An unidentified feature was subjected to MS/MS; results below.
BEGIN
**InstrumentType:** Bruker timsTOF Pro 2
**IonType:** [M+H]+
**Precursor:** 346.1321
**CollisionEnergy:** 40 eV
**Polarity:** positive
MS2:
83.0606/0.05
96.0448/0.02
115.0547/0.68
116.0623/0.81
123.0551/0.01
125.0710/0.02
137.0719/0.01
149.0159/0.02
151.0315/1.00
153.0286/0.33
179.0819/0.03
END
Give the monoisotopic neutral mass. 345.1244
Interpreted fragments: 151.0315 C9H8Cl+; 116.0623 C9H8+; 115.0547 C9H7+; 83.0606 C4H7N2+
Formula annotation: C18H20ClN3O2
Unsaturation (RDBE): 10
Annotation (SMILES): O=C(CCCc1nc(C2CC2)no1)N1CCC1c1ccc(Cl)cc1
